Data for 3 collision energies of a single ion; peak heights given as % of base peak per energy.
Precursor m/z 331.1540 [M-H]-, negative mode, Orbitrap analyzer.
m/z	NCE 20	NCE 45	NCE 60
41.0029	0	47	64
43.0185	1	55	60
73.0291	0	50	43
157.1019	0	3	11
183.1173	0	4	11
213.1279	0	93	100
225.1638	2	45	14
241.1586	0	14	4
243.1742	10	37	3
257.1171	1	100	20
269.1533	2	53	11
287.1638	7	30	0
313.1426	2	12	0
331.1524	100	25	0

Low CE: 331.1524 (C19H23O5-) most intense. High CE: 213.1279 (C15H17O-) most intense.
- Formula: C19H24O5
- Output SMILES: OC(=O)C1C2C3(CCC(O)C2(C)C(=O)O3)C2CCC3CC12CC3=C
- Identity: Gibberellin A4
- From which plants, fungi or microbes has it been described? Pisum sativum, Pinus sylvestris, Pinus attenuata, among others
